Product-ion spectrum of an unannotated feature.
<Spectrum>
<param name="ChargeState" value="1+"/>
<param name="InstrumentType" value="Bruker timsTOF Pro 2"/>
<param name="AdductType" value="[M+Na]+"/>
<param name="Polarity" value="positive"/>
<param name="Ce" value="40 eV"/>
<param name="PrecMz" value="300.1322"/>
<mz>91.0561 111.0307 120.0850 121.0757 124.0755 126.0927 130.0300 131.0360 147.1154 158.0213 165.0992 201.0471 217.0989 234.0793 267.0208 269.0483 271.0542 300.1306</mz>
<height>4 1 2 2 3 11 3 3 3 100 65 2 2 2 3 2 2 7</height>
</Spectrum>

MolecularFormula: C14H19N3O3
Annotated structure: Cc1ccc(C(=O)NC(C)CN2CCCC2=O)c(=O)[nH]1
